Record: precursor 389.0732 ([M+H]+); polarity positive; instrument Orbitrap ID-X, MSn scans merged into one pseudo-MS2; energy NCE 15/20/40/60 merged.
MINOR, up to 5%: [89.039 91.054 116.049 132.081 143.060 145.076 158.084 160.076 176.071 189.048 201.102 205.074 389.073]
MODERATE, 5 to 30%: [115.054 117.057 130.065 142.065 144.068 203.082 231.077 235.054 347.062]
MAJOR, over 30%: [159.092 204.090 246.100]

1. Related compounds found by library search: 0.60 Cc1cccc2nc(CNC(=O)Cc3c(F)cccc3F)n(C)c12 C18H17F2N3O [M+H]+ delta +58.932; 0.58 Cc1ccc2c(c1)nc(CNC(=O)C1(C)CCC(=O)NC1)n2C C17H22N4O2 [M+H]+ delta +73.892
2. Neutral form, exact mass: 388.0648
3. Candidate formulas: C9H17F4N2O8P (+0.2 ppm), C13H12F3N6O3P (-0.4 ppm), C19H17ClN2O3S (+2.8 ppm), C11H22Cl2N6OS2 (-3.7 ppm); 111 CHNOPSFCl formulas within 5 ppm
4. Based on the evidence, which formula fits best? C19H17ClN2O3S
5. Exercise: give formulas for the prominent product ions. 347.062 C17H16ClN2O2S+; 246.100 C13H14N2O3+; 231.077 C12H11N2O3+; 204.090 C11H12N2O2+; 159.092 C10H11N2+
6. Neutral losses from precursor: C2H2O (ketene) to 347.062
7. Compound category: Organoheterocyclic compounds > Indoles and derivatives > Indolyl carboxylic acids and derivatives
8. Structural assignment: CC(=O)Nc1cccc2c1c(Sc1ccc(Cl)cc1)c(C)n2CC(=O)O
